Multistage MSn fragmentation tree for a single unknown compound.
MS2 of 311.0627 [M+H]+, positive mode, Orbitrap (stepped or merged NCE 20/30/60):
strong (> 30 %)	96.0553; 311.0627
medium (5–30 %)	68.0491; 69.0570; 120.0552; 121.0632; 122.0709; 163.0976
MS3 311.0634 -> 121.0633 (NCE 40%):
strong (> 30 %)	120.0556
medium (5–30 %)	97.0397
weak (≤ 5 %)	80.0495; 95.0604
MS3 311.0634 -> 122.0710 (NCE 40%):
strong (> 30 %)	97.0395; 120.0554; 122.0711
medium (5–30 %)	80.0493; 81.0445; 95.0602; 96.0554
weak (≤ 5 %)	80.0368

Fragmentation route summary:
C12H15N4O2S2+ -(C6H8NO2S2)-> C6H7N3+
C12H15N4O2S2+ -(C6H7NO2S2)-> C6H8N3+
Which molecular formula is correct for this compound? C12H14N4O2S2. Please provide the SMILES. O=S(=O)(c1cccs1)N1CCN(c2ncccn2)CC1.
